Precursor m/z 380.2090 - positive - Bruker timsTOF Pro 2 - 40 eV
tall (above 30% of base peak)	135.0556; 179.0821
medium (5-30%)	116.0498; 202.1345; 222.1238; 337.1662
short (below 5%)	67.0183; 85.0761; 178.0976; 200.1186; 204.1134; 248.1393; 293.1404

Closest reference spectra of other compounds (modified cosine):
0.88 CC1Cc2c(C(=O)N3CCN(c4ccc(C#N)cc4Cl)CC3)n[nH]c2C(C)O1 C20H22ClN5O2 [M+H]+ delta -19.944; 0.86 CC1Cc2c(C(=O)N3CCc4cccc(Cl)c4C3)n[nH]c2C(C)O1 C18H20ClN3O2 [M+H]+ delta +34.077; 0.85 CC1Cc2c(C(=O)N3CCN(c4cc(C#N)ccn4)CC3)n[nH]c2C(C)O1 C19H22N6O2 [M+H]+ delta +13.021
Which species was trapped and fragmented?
[M+H]+
Possible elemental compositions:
C12H27FN9O2P (+2.1 ppm), C21H25N5O2 (+2.4 ppm), C20H29NO6 (+5.9 ppm), C16H23F2N9 (-7.2 ppm); 43 CHNOPSFCl formulas within 10 ppm
Anyone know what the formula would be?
C21H25N5O2
What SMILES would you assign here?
CC1Cc2c(C(=O)N3CCN(Cc4ccc(C#N)cc4)CC3)n[nH]c2C(C)O1
